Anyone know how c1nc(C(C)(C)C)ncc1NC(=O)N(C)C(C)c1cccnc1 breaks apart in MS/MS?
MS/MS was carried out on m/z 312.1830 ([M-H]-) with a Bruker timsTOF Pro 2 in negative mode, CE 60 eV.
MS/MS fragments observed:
+++ (above 30% of base peak): 150.104; 135.080
++ (5-30%): 205.109; 190.086; 189.078; 160.052; 134.072; 78.035
+ (below 5%): 162.068; 131.061; 123.093; 117.046
